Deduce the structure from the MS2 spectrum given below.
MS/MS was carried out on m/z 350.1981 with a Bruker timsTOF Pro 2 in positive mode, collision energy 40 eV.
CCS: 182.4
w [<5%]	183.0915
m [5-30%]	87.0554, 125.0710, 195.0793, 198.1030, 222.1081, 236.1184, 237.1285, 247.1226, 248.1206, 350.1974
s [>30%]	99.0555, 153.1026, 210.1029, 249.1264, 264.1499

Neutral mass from [M+H]+: 350.1981 - 1.0073 = 349.1908 Da.
Considering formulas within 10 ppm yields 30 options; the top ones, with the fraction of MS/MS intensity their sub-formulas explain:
C20H23N5O +1.6 ppm, 98%
C12H27N7O3S +3.5 ppm, 91%
C14H28ClN5O3 +7.9 ppm, 63%
Fragment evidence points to C20H23N5O; deviation +1.6 ppm, 12 rings plus double bonds.
Fragment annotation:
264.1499 C17H18N3+, loss of C3H6N2O
248.1206 C16H14N3+, loss of C4H10N2O
247.1226 C17H15N2+, loss of C3H9N3O
236.1184 C15H14N3+, loss of C5H10N2O
210.1029 C13H12N3+, loss of C7H12N2O
198.1030 C12H12N3+, loss of C8H12N2O
153.1026 C8H13N2O+, loss of C12H11N3
99.0555 C4H7N2O+, loss of C16H17N3
87.0554 C3H7N2O+, loss of C17H17N3
Our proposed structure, Cc1cc(C)c2ncc(C#N)c(N3CCCC(N4CCNC4=O)C3)c2c1, matches the formula C20H23N5O.
